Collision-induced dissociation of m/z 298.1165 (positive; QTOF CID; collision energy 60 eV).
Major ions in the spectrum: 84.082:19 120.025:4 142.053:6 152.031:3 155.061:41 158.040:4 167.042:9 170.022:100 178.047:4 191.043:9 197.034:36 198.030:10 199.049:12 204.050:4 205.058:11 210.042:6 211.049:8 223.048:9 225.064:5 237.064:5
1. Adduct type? [M+H]+
2. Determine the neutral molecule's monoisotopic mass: 297.1089
3. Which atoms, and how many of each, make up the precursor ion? C14H15F3N3O+
4. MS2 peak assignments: 223.048 C11H6F3N2+; 199.049 C9H6F3N2+; 197.034 C9H4F3N2+; 170.022 C8H3F3N+; 84.082 C5H10N+
5. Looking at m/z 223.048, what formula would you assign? C11H6F3N2+
6. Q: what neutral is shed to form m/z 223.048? C3H9NO
7. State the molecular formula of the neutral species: C14H14F3N3O
8. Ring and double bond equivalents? 8
9. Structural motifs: lactam; aniline nitrogen; nitrile; benzene ring; trifluoromethyl
10. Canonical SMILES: N#Cc1ccc(NC2CCCCNC2=O)cc1C(F)(F)F
